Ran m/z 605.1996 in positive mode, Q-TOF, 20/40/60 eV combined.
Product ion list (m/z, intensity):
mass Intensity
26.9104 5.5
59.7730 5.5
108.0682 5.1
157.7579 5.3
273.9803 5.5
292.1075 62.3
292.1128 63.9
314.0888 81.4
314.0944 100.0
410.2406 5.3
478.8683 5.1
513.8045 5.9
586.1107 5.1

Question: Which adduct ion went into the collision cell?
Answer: [2M+Na]+
Question: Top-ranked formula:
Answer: C14H17N3O2S
Question: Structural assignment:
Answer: COc1ccc(SCC(=O)Nc2cc(C)nn2C)cc1
